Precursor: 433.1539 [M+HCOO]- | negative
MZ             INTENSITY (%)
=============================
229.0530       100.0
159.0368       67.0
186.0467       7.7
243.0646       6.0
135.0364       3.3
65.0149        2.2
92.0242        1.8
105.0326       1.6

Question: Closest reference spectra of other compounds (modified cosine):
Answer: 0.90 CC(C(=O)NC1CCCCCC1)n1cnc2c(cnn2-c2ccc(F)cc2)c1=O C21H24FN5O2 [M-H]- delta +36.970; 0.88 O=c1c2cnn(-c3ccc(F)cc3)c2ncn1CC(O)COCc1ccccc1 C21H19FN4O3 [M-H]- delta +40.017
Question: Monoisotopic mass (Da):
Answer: 388.1547
Question: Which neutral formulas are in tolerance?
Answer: C19H21FN4O4 (+2.6 ppm), C14H28O12 (-6.1 ppm), C16H31ClF2N2S2 (-7.3 ppm), C17H26F5O2P (-8.7 ppm), C15H17FN10O2 (+9.5 ppm); 116 CHNOPSFCl formulas within 10 ppm
Question: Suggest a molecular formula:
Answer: C19H21FN4O4
Question: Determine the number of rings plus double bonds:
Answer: 11
Question: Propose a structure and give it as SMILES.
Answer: O=c1c2cnn(-c3ccc(F)cc3)c2ncn1CC(O)COC1CCOCC1
Question: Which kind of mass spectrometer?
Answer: Bruker timsTOF Pro 2
Question: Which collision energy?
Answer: 60 eV
Question: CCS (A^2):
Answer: 207.2
